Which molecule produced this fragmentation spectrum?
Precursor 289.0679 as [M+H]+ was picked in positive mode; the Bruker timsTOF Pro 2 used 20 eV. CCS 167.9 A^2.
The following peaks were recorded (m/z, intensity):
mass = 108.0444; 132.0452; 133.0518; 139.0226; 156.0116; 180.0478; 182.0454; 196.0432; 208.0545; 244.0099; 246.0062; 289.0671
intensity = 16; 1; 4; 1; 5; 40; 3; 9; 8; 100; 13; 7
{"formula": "C11H16N2O3S2", "smiles": "CSCC(=O)Nc1ccc(S(=O)(=O)N(C)C)cc1"}
